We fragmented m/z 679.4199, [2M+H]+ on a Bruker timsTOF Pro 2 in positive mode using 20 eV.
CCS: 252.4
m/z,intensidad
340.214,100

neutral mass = 339.2059
formula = C19H25N5O
fragments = 340.214 C19H26N5O+
rdbe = 10
